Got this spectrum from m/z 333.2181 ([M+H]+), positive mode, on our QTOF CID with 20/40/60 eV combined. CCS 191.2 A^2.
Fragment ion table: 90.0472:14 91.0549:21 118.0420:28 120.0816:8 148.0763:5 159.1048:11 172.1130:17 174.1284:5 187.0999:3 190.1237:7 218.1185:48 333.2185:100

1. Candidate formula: C19H28N2O3
2. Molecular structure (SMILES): CC1CN(Cc2ccc(C(=O)N3CCCC3CO)cc2)CC(C)O1
